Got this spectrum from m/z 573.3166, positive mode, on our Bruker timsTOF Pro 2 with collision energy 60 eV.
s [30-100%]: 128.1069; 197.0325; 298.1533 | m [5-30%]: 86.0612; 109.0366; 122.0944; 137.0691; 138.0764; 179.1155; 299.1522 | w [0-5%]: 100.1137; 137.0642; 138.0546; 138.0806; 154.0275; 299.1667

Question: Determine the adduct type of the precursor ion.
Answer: [2M+Na]+
Question: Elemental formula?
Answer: C15H21N3O2
Question: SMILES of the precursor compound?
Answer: CCCN(CCC)C(=O)NCc1noc2ccccc12
